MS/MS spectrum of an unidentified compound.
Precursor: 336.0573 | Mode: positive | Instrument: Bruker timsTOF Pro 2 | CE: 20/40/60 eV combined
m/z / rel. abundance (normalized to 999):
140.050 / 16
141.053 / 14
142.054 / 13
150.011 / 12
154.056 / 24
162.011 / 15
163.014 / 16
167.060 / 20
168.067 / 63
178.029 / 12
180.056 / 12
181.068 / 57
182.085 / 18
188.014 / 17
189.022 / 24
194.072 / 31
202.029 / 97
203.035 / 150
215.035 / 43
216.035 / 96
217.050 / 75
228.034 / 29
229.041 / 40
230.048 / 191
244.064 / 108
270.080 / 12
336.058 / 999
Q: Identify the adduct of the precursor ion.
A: [M+H]+
Q: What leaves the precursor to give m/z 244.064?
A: C2H4O2S
Q: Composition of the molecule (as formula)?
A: C15H14ClN3O2S
Q: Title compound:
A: 6-chloro-4-(2-methyl-1,1-dioxo-1lambda6-thiomorpholin-4-yl)quinoline-3-carbonitrile
Q: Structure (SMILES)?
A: CC1CN(c2c(C#N)cnc3ccc(Cl)cc23)CCS1(=O)=O
